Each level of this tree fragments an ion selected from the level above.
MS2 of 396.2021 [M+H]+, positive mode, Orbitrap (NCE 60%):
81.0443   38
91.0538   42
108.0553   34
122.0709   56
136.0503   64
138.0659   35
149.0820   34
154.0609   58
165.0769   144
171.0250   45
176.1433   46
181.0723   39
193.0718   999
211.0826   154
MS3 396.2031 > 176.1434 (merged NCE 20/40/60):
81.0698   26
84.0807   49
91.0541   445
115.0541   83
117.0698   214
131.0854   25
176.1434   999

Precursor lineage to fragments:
C21H26N5O3+ -(C9H8N4O3)-> C12H18N+
1. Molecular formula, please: C21H25N5O3
2. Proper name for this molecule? 1-[2-(2-benzylpiperidin-1-yl)-2-oxoethyl]-3,7-dimethyl-2,3,6,7-tetrahydro-1H-purine-2,6-dione
3. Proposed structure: C1CCC(Cc2ccccc2)N(C(=O)Cn2c(=O)c3c(ncn3C)n(C)c2=O)C1
